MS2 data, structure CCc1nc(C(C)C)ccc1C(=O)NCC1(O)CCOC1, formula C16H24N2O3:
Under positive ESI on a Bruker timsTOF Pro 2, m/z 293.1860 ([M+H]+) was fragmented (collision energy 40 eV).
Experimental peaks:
- strong (> 30 %): 176.1078 [C11H14NO+]
- medium (5–30 %): 293.1872 [C16H25N2O3+] 161.0844 [C10H11NO+] 133.0892 [C9H11N+] 148.1127 [C10H14N+]
- weak (≤ 5 %): 132.0816 [C9H10N+] 193.1344 [C11H17N2O+] 160.0761 [C10H10NO+] 178.1238 [C11H16NO+] 205.1342 [C12H17N2O+]
CCS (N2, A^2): 177.0
